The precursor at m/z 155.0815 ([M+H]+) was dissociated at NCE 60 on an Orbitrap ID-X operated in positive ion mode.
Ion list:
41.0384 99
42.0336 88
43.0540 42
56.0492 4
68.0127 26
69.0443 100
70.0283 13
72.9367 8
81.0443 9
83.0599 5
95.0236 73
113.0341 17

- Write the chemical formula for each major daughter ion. 113.0341 C4H5N2O2+, 95.0236 C4H3N2O+, 69.0443 C3H5N2+, 43.0540 C3H7+, 41.0384 C3H5+
- Molecular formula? C7H10N2O2
- Which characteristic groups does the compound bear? carboxylic acid, pyrazole
- 2D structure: CCCn1cc(C(=O)O)cn1
- Give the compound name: 1-Propyl-1H-pyrazole-4-carboxylic acid
